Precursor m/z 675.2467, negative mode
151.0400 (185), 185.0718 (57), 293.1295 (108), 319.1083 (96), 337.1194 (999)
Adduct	[2M-H]-
Neutral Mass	338.1267
Formula	C19H18N2O4
Groups	carboxylic acid, amide, benzene ring, pyridine
Smiles	O=C(O)C1CC=CCC1C(=O)Nc1ccc(Oc2ccncc2)cc1
Instrument	Bruker timsTOF Pro 2
Collision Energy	40 eV
Ccs	259.9
